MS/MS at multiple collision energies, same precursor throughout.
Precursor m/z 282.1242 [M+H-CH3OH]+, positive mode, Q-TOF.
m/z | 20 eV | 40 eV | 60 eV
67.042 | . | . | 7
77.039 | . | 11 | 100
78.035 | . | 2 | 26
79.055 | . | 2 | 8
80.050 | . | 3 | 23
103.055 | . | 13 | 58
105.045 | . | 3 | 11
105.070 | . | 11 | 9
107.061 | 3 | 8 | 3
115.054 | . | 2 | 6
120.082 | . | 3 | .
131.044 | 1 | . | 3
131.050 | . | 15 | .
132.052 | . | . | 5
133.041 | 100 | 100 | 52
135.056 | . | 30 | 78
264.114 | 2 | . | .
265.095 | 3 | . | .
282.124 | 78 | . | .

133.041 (C7H5N2O+) is most intense at low collision energy but is overtaken by 77.039 (C6H5+) at high collision energy.
{"fragments": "135.056 C7H7N2O+, 133.041 C7H5N2O+, 131.050 C9H7O+, 105.070 C8H9+, 105.045 C6H5N2+, 103.055 C8H7+, 78.035 C5H4N+, 77.039 C6H5+", "formula": "C17H19N3O3", "smiles": "COC(=O)c1cccc(CCNC(=O)c2n[nH]c3c2CCC3)c1"}
